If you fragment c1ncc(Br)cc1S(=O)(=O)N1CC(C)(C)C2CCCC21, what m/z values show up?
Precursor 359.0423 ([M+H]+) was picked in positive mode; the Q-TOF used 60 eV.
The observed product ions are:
BIG PEAKS: 138.128 [C9H16N+]; 156.952 [C5H4BrN+]; 157.960 [C5H5BrN+]
MID-SIZE PEAKS: 93.070 [C7H9+]; 130.949; 79.042 [C5H5N+]; 78.035 [C5H4N+]; 81.071 [C6H9+]; 145.960; 121.101 [C9H13+]; 79.055 [C6H7+]; 77.039 [C6H5+]
CCS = 175.6
